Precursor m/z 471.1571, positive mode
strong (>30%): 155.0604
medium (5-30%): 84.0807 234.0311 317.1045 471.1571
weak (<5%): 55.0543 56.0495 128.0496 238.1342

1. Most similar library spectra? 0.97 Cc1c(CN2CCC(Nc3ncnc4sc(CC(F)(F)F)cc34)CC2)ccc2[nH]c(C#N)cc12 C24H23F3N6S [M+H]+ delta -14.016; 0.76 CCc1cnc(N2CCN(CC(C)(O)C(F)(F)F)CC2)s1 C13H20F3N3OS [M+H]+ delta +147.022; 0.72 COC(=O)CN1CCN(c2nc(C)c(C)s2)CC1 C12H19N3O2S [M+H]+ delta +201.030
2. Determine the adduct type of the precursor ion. [M+H]+
3. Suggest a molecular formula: C23H21F3N6S
4. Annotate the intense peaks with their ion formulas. 317.1045 C13H16F3N4S+; 234.0311 C8H7F3N3S+; 155.0604 C10H7N2+; 84.0807 C5H10N+
5. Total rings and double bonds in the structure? 15
6. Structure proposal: N#Cc1cc2cc(CN3CCC(Nc4ncnc5sc(CC(F)(F)F)cc45)CC3)ccc2[nH]1
7. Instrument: Orbitrap ID-X
8. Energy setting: NCE 20/30/60 merged
